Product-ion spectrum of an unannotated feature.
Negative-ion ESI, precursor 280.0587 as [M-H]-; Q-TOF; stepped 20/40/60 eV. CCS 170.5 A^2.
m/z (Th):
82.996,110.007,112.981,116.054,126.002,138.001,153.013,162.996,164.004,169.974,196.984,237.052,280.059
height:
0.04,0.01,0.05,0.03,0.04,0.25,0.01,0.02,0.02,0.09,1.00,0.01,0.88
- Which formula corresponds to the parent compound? C12H15N3OS2
- Which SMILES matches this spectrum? CC(C)(C)c1nnc(CNC(=O)c2ccsc2)s1
- Title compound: N-[(5-tert-butyl-1,3,4-thiadiazol-2-yl)methyl]thiophene-3-carboxamide
